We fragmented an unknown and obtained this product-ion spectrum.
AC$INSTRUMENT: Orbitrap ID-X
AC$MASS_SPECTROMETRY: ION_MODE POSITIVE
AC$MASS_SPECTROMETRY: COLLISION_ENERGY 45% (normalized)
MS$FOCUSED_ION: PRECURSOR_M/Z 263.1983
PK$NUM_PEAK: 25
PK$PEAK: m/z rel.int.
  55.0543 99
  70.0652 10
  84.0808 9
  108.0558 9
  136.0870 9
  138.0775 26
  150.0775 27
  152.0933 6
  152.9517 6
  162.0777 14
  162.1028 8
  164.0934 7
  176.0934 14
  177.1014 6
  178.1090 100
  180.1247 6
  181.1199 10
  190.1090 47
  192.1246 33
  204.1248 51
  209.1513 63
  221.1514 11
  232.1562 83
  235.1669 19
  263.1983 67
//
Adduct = [M+H]+
Formula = C13H22N6
Name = Adriforant
Smiles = CNC1CCN(c2cc(NCC3CC3)nc(N)n2)C1
